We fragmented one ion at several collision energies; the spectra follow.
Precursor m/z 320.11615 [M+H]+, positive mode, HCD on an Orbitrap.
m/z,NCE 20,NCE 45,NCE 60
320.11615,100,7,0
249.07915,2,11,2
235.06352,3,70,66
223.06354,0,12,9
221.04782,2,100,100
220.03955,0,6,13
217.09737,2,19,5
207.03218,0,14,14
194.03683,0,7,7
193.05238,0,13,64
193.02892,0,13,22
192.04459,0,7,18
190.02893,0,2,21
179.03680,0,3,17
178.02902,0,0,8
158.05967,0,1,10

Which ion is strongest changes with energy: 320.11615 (C16H19ClN3O2+) at the low end, 221.04782 (C11H10ClN2O+) at the high end.
1. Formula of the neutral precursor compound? C16H18ClN3O2
2. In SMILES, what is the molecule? COc1ccc2ncc(Cl)c(N(C)CC(=O)NC3CC3)c2c1
